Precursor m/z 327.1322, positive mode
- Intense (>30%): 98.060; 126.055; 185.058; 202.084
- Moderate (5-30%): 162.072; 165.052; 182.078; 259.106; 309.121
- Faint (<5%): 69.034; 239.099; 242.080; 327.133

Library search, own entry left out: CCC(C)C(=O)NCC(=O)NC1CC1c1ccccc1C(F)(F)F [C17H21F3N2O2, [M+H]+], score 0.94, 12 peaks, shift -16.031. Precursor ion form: [M+H]+. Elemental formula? C16H17F3N2O2. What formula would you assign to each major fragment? 259.106 C12H14F3N2O+, 202.084 C10H11F3N+, 185.058 C10H8F3+, 126.055 C6H8NO2+, 98.060 C5H8NO+. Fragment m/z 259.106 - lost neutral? C4H4O. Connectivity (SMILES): O=C(CNC(=O)C1CC1)NC1CC1c1ccccc1C(F)(F)F. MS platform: Bruker timsTOF Pro 2. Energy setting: 20 eV. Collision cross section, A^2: 176.4.
